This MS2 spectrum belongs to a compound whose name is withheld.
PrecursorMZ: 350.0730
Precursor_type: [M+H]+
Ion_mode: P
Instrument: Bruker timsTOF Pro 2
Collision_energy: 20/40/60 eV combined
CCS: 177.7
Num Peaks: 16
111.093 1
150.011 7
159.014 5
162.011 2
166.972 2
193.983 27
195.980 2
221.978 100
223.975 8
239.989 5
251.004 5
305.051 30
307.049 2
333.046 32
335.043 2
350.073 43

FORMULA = C16H16ClN3O2S
SMILES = NC(=O)C1CCN(C(=O)c2csc(-c3cccc(Cl)c3)n2)CC1
NAME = 1-[2-(3-chlorophenyl)-1,3-thiazole-4-carbonyl]piperidine-4-carboxamide
